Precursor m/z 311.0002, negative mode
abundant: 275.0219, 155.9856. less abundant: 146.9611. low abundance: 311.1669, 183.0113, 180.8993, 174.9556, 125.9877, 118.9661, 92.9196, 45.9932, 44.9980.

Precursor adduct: [M+Cl]-
If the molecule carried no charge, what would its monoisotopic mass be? 276.0302
Best-fit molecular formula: C13H9ClN2O3
Determine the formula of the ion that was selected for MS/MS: C13H9Cl2N2O3-
Annotate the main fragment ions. 45.9932 NO2-
Give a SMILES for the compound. O=[N+]([O-])c1ccc(Cl)c(C(=O)Nc2ccccc2)c1
Instrument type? Orbitrap ID-X, MSn scans merged into one pseudo-MS2
Collision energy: merged NCE 15/20/40/60
